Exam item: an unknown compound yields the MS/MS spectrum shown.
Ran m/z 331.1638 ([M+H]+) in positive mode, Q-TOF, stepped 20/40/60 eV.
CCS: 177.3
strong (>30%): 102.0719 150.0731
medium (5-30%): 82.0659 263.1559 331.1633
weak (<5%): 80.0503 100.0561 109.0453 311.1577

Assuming [M+H]+, what neutral mass results? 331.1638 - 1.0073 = 330.1565 Da.
Formula: C16H21F3N2O2, +3.1 ppm, RDBE 6 (one of 46 candidates at 10 ppm).
Fragment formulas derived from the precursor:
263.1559 C15H20FN2O+, loss of CH2F2O
150.0731 C6H10F2NO+, loss of C10H12FNO
102.0719 C5H9FN+, loss of C11H13F2NO2
82.0659 C5H8N+, loss of C11H14F3NO2
Proposed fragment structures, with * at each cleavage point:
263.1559 *C1CCN(CC(=O)N(CC)Cc2cccc(F)c2)C1
150.0731 *CN1CCC(OC(F)F)C1
82.0659 *CN1CCC(*)C1
Record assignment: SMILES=CCN(Cc1cccc(F)c1)C(=O)CN1CCC(OC(F)F)C1; formula=C16H21F3N2O2
